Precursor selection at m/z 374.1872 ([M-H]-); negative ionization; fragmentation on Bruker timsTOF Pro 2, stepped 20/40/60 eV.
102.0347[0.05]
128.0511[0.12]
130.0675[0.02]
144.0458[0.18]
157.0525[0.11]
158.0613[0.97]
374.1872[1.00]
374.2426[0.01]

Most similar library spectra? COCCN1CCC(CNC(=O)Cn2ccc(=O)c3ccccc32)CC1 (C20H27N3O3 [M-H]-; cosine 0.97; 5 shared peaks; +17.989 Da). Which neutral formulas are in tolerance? C23H25N3O2 (-0.5 ppm), C18H26ClN7 (+1.7 ppm), C14H28F3N3O5 (-9.7 ppm); 57 CHNOPSFCl formulas within 10 ppm. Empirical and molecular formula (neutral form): C23H25N3O2. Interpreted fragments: 158.0613 C10H8NO-; 157.0525 C10H7NO-; 144.0458 C9H6NO-; 128.0511 C9H6N-; 102.0347 C7H4N-. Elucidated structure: O=C(Cn1ccc(=O)c2ccccc21)NC1CCN(Cc2ccccc2)CC1. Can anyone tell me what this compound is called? N-(1-benzylpiperidin-4-yl)-2-(4-oxo-1,4-dihydroquinolin-1-yl)acetamide.
